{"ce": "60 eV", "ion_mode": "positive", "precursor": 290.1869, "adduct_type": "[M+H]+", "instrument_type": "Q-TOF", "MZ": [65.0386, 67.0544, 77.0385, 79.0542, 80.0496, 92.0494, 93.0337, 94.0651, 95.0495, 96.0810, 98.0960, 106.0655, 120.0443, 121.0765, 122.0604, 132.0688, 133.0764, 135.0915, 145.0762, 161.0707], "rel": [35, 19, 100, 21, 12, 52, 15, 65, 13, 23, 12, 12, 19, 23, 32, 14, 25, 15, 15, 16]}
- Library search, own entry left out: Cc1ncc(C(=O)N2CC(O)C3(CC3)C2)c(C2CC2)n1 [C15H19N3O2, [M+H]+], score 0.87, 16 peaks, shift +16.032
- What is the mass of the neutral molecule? 289.1790
- Identify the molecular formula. C16H23N3O2
- Formula, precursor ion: C16H24N3O2+
- Identify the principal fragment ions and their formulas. 133.0764 C8H9N2+, 122.0604 C7H8NO+, 121.0765 C7H9N2+, 96.0810 C6H10N+, 94.0651 C6H8N+, 92.0494 C6H6N+, 77.0385 C6H5+, 65.0386 C5H5+
- Structure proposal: COC1CCCN(C(=O)c2cnc(C)nc2C2CC2)CC1
- What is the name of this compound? 1-(4-cyclopropyl-2-methylpyrimidine-5-carbonyl)-4-methoxyazepane
